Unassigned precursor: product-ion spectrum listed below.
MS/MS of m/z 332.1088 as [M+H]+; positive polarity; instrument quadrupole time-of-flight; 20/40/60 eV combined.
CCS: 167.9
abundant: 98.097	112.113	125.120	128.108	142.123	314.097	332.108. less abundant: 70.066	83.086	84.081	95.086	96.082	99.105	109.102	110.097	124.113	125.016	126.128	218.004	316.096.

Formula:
C15H22ClNO3S
Structure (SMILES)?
Cc1cccc(Cl)c1S(=O)(=O)N1CCCC(CCO)CC1
